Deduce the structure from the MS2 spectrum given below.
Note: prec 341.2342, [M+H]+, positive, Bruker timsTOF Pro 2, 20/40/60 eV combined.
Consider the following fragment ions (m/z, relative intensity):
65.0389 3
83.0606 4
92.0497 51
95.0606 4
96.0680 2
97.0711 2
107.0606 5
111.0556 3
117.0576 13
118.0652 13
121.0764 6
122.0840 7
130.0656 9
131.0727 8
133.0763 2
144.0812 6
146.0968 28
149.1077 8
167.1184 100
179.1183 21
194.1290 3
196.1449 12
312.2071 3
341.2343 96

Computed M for [M+H]+: 341.2342 - 1.0073 = 340.2269
21 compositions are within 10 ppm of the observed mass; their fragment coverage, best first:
C20H28N4O +1.8 ppm, 96%
C17H29FN4O2 -1.6 ppm, 93%
C17H32N4OS -8.1 ppm, 91%
C18H33N2O2P -3.1 ppm, 86%
Chosen: C20H28N4O. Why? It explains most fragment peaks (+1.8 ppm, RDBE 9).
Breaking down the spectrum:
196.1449 C10H18N3O+, loss of C10H11N
179.1183 C10H15N2O+, loss of C10H14N2
167.1184 C9H15N2O+, loss of C11H14N2
149.1077 C9H13N2+, loss of C11H16N2O
146.0968 C10H12N+, loss of C10H17N3O
130.0656 C9H8N+, loss of C11H21N3O
118.0652 C8H8N+, loss of C12H21N3O
117.0576 C8H7N+, loss of C12H22N3O
92.0497 C6H6N+, loss of C14H23N3O
Interpreted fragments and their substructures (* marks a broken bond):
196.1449 *NCC1CCCOC1c1nccn1C
179.1183 *CC1CCCOC1c1nccn1C
167.1184 *C1CCCOC1c1nccn1C
146.0968 *C(c1cccnc1)C1CCC1
These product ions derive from Cn1ccnc1C1OCCCC1CNC(c1cccnc1)C1CCC1, molecular formula C20H28N4O.
